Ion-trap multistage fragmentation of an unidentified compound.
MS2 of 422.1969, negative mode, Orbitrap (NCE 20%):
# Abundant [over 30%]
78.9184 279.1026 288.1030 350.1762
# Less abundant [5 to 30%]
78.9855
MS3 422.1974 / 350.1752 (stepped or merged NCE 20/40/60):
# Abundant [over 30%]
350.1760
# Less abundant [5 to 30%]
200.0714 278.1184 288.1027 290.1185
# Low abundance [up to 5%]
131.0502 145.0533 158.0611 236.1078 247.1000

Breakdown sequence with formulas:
C25H28NO5-, minus C3H4O2 gives C22H24NO3-
{"adduct": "[M-H]-", "formula": "C25H29NO5", "smiles": "COCCCNC(=O)C(C)Oc1cc(C)cc2oc(=O)c(Cc3ccccc3)c(C)c12", "name": "2-[(3-benzyl-4,7-dimethyl-2-oxo-2H-chromen-5-yl)oxy]-N-(3-methoxypropyl)propanamide"}
